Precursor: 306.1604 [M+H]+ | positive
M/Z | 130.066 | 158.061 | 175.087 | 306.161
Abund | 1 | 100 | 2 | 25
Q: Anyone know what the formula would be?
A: C19H19N3O
Q: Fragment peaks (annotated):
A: 158.061 C10H8NO+
Q: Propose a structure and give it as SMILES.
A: Cn1ccc2c(C(=O)N3CCCC3c3ccccn3)cccc21
Q: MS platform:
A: Bruker timsTOF Pro 2
Q: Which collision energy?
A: 20 eV
Q: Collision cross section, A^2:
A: 172.2
